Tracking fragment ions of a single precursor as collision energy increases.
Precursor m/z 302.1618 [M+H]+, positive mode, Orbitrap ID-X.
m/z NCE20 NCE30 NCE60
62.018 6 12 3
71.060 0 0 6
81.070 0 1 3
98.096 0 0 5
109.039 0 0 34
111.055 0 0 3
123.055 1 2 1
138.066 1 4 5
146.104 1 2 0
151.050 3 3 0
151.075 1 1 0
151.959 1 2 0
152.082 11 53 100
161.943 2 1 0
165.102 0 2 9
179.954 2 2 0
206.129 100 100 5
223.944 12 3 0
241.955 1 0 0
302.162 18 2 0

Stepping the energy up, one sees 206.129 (C11H16N3O+) lose its lead to 152.082 (C7H10N3O+).
- Fragment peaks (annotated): 206.129 C11H16N3O+, 152.082 C7H10N3O+, 109.039 C5H5N2O+
- From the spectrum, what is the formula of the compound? C15H19N5O2
- Inferred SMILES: Cn1cnc(N2CCCC(COc3ncccn3)C2)cc1=O
